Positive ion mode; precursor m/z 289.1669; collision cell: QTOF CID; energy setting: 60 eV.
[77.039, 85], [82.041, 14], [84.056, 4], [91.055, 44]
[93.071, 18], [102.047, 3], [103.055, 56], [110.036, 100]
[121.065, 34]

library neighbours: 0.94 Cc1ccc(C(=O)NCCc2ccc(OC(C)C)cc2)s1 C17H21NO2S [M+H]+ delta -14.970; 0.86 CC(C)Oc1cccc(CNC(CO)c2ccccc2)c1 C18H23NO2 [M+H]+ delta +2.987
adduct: [M+H]+
formula: C15H20N4O2
smiles: CC(C)n1cc(NC(=O)NCCc2ccc(O)cc2)cn1
